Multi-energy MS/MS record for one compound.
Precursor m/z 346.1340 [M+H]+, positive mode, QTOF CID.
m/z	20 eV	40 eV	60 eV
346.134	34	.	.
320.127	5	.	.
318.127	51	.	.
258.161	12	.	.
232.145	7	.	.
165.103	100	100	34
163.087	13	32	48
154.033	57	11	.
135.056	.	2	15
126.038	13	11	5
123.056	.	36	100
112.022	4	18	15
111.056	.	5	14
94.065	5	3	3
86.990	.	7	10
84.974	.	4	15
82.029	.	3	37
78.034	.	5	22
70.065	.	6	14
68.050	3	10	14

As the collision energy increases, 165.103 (C9H13N2O+) gives way to 123.056 (C6H7N2O+) as the dominant ion.
Give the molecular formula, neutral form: C16H19N5O2S
Give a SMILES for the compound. O=C(c1cnns1)N1CCC(Oc2cccnc2N2CCCC2)C1
